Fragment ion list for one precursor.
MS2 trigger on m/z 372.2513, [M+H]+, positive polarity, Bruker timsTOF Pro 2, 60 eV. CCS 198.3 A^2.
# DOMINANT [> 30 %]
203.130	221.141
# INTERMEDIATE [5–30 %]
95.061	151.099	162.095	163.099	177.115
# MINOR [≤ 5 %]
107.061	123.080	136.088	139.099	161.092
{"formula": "C19H29N7O", "groups": "alcohol, secondary amine, aniline nitrogen, pyrrolidine, pyrazole, pyrimidine", "smiles": "CN(C)c1cc(N2CC(O)CC2CNCc2cc(C3CCC3)[nH]n2)ncn1"}
